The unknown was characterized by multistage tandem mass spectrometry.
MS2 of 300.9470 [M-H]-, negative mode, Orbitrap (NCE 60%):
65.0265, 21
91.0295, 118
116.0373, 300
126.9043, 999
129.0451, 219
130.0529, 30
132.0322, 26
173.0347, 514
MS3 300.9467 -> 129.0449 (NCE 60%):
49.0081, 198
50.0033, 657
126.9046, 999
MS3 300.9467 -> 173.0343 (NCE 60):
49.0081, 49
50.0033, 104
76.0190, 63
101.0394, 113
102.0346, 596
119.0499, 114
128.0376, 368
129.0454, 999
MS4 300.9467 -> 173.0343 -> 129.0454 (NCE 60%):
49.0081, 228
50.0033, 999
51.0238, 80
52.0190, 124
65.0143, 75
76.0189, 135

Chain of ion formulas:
C9H6IN2O2- -(CHIO2)-> C8H5N2-
C9H6IN2O2- -(HI)-> C9H5N2O2- -(CO2)-> C8H5N2-
- Give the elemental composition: C9H7IN2O2
- Write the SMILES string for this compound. COC(=O)c1cc2[nH]ncc2cc1I
